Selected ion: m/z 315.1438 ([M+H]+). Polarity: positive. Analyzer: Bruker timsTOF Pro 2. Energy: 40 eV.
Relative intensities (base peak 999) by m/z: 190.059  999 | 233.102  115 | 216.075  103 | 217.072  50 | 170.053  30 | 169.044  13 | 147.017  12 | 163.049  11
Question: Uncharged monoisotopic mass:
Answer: 314.1354
Question: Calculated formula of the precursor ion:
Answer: C14H18F3N4O+
Question: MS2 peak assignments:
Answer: 233.102 C9H12F3N4+, 216.075 C9H9F3N3+, 190.059 C7H7F3N3+
Question: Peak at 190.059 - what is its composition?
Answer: C7H7F3N3+
Question: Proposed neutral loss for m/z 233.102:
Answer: C5H6O
Question: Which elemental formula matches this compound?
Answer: C14H17F3N4O
Question: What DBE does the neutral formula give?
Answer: 7
Question: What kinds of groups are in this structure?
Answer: amide; aniline nitrogen; piperazine; pyrimidine; trifluoromethyl
Question: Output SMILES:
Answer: C=CCCC(=O)N1CCN(c2nccc(C(F)(F)F)n2)CC1
